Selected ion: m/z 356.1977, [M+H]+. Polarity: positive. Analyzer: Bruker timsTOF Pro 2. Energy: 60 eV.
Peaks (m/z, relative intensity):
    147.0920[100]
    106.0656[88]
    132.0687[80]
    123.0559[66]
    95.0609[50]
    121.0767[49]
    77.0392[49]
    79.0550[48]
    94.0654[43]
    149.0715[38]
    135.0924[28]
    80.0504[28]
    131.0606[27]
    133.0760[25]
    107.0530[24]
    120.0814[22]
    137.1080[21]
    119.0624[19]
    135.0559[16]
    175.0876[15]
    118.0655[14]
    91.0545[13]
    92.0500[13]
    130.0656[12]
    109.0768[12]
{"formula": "C20H25N3O3", "name": "2-methyl-4-[1-methyl-3-(oxan-4-yl)-1H-pyrazole-4-carbonyl]-2,3,4,5-tetrahydro-1,4-benzoxazepine", "smiles": "CC1CN(C(=O)c2cn(C)nc2C2CCOCC2)Cc2ccccc2O1"}
